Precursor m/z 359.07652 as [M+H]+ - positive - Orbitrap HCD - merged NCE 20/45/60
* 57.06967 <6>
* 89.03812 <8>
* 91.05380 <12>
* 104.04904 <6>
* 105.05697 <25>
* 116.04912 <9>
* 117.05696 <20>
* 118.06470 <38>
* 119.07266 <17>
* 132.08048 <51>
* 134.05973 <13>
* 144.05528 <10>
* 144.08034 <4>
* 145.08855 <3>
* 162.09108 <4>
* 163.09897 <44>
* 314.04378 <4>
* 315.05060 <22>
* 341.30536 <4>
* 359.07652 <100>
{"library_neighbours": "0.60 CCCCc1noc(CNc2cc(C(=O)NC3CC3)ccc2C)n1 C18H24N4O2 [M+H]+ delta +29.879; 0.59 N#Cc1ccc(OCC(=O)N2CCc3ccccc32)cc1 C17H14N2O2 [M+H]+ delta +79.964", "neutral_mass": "358.0696", "candidate_formulas": "C16H14ClF3N2O2 (-1.0 ppm), C19H18O3S2 (-1.4 ppm), C15H15FO9 (-2.1 ppm); 68 CHNOPSFCl formulas within 5 ppm", "formula": "C16H14ClF3N2O2", "fragments": "315.05060 C14H11ClF3N2O+, 163.09897 C10H13NO+, 134.05973 C8H8NO+, 132.08048 C9H10N+, 119.07266 C8H9N+, 118.06470 C8H8N+, 117.05696 C8H7N+, 105.05697 C7H7N+", "smiles": "FC(F)(F)c1cnc(Oc2ccc(N3CCOCC3)cc2)c(Cl)c1", "name": "4-(4-{[3-chloro-5-(trifluoromethyl)-2-pyridinyl]oxy}phenyl)morpholine"}
